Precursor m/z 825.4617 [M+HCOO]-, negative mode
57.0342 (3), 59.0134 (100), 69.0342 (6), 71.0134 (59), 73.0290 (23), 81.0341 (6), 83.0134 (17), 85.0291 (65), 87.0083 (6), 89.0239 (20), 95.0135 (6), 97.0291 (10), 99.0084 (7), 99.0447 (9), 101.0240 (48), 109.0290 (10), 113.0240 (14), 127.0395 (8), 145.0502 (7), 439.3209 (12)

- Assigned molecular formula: C42H68O13
- Anyone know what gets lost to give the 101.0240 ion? C39H64O12
- Which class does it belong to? Lipids and lipid-like molecules > Prenol lipids > Terpene glycosides
- Write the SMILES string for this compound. C1(C)OC(OC2CCC3(C)C(CCC4(C)C3C=CC35OCC6(CCC(C)(C)CC63)C(O)CC45C)C2(C)CO)C(O)C(OC2OC(CO)C(O)C(O)C2O)C1O
- Instrument: Orbitrap ID-X
- Energy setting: NCE 60%
